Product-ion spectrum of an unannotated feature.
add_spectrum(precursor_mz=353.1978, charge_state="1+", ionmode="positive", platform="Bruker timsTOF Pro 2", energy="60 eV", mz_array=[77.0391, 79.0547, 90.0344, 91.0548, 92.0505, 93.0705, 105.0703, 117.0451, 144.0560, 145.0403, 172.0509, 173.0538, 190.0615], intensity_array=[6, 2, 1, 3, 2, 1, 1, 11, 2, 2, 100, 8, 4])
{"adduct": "[M+H]+", "neutral_mass": "352.1899", "fragments": "190.0615 C9H8N3O2+, 172.0509 C9H6N3O+, 77.0391 C6H5+", "formula": "C20H24N4O2", "rdbe": "11", "smiles": "O=C(c1ncn(-c2ccccc2)n1)N1CC2(CCOCC2)C2CCCC21"}
